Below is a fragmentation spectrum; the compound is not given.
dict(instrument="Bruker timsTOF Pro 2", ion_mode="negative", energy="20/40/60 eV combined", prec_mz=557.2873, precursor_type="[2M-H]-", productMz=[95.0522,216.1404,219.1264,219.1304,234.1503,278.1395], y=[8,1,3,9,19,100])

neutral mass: 279.1471
precursor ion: C30H41N2O8-
formula: C15H21NO4
smiles: Cc1cc(C(=O)N2CCCCC2CCC(=O)O)c(C)o1
name: 3-[1-(2,5-dimethylfuran-3-carbonyl)piperidin-2-yl]propanoic acid
